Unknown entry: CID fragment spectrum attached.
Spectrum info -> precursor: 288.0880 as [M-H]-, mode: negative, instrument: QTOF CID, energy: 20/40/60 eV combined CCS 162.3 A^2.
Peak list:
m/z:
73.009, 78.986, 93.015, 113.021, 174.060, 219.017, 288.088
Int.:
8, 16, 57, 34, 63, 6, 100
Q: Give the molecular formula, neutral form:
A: C13H17F2NO2S
Q: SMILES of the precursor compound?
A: CS(=O)(=O)NC(c1ccc(F)cc1F)C1CCCC1
